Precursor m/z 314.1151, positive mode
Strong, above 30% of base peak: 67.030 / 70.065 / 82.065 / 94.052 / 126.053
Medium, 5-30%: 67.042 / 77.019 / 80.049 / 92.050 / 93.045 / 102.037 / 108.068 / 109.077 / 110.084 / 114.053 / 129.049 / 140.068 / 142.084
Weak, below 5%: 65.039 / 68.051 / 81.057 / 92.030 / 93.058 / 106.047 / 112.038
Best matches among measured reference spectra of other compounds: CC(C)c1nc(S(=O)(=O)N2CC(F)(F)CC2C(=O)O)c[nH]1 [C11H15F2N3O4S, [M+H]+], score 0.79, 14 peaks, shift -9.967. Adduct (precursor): [M+H]+. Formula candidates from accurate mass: C11H18F3N3O2S (+2.0 ppm), C11H21F2N3OS2 (-5.1 ppm), C13H19ClF3NO2 (+7.0 ppm), C21H15NO2 (-7.8 ppm); 44 CHNOPSFCl formulas within 10 ppm. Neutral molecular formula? C11H18F3N3O2S. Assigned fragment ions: 142.084 C5H11F3N+, 126.053 C4H7F3N+, 114.053 C3H7F3N+, 110.084 C6H10N2+, 94.052 C5H6N2+, 80.049 C5H6N+, 70.065 C4H8N+, 67.030 C3H3N2+. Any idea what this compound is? N-ethyl-2-(propan-2-yl)-N-(3,3,3-trifluoropropyl)-1H-imidazole-4-sulfonamide. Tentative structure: CCN(CCC(F)(F)F)S(=O)(=O)c1c[nH]c(C(C)C)n1. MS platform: Bruker timsTOF Pro 2. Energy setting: 60 eV. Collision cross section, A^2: 162.3.
